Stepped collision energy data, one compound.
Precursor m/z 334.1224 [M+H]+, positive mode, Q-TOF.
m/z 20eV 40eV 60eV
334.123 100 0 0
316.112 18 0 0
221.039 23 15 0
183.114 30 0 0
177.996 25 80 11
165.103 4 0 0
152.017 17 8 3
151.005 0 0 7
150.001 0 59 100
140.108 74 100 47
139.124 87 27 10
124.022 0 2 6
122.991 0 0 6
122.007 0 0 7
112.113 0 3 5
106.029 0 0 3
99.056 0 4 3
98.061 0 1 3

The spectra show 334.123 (C16H20N3O3S+) as the strongest signal at low energy, with 150.001 (C7H4NOS+) taking its place at high energy.
Best-fit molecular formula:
C16H19N3O3S
Inferred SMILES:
O=C(NCCN1CCCCCC1=O)c1cnc(-c2ccco2)s1
